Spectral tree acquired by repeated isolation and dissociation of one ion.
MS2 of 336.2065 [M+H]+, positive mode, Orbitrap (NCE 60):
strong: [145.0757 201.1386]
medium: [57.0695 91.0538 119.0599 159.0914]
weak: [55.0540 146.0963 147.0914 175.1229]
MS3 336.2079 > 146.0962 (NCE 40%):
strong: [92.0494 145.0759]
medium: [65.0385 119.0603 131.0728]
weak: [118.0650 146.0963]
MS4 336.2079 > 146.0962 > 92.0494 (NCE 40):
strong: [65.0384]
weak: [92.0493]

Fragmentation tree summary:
C21H26N3O+ -(C11H14N2O)-> C10H12N+ -(C4H6)-> C6H6N+
Q: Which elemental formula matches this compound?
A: C21H25N3O
Q: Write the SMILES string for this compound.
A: CC(C)Cn1c(C(C)NC(=O)Cc2ccccc2)nc2ccccc21
